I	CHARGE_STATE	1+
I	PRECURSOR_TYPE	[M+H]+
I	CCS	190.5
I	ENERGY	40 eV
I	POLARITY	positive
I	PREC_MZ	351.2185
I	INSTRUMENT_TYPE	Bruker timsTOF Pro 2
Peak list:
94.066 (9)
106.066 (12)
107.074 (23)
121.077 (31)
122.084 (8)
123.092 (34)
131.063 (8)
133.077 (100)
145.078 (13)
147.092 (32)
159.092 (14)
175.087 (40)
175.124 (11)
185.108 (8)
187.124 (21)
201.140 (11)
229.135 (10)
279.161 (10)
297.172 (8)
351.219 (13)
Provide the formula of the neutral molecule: C21H26N4O
Annotated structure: Cc1cc(CNC(=O)C2C3CCC2(c2ccnn2C2CCC2)C3)ccn1
